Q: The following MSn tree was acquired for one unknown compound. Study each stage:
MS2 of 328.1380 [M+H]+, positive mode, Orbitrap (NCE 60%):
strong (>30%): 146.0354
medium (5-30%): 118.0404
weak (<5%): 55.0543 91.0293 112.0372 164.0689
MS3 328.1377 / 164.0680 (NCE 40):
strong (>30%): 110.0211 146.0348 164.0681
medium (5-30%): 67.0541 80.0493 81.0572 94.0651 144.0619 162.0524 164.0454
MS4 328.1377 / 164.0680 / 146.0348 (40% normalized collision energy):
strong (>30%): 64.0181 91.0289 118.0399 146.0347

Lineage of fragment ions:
C14H17F3N5O+, minus C7H8N4O gives C7H9F3N+, minus H4N gives C7H5F3+
FORMULA	C14H16F3N5O
SMILES	O=C(NC1CCN(CC(F)(F)F)CC1)c1cnn2ccncc12
